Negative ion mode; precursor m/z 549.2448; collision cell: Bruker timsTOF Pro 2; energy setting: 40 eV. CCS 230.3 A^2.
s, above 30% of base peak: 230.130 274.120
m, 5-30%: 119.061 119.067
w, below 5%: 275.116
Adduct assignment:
[2M-H]-
Assigned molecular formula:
C14H17N3O3
Please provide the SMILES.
O=C(O)C1CCCN(C(=O)c2cncnc2C2CC2)C1
Putative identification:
1-(4-cyclopropylpyrimidine-5-carbonyl)piperidine-3-carboxylic acid
